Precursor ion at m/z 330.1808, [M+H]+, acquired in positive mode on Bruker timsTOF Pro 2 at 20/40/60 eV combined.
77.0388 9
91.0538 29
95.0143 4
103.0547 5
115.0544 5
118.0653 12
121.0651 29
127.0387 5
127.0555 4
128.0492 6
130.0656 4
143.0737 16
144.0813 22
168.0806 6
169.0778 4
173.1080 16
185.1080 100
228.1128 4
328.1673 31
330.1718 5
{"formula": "C18H23N3O3", "smiles": "COc1ccccc1COC1CCN(C(=O)c2cn[nH]c2C)CC1"}
